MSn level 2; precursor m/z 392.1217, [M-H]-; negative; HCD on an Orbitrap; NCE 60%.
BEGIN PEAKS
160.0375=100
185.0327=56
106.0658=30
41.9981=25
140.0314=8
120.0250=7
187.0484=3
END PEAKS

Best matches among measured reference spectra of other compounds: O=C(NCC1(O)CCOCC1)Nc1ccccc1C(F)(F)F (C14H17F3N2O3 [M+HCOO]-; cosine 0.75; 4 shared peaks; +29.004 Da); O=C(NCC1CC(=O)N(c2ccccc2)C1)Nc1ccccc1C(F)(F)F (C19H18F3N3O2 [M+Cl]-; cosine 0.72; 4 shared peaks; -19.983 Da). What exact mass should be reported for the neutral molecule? 393.1300. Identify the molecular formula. C19H18F3N3O3. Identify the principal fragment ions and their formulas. 185.0327 C8H4F3N2-, 160.0375 C7H5F3N-, 106.0658 C7H8N-. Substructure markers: 41.9981 = cyanate. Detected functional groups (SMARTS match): urea, carbamate, benzene ring, trifluoromethyl. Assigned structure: N1(c2ccc(C)cc2)CC(CNC(=O)Nc2ccccc2C(F)(F)F)OC1=O.
